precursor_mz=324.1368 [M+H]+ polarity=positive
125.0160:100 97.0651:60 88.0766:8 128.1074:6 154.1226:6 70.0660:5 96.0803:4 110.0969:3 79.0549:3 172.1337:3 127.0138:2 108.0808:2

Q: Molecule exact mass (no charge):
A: 323.1288
Q: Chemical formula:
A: C17H22ClNO3
Q: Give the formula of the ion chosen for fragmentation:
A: C17H23ClNO3+
Q: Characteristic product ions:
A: 125.0160 = chlorobenzyl
Q: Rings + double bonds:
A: 7
Q: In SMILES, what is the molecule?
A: CC1CN(C(=O)Cc2ccccc2Cl)CC2(CCOC2C)O1
Q: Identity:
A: 2-(2-chlorophenyl)-1-{1,7-dimethyl-2,6-dioxa-9-azaspiro[4.5]decan-9-yl}ethan-1-one
Q: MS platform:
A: Bruker timsTOF Pro 2
Q: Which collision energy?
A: 40 eV
Q: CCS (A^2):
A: 173.9
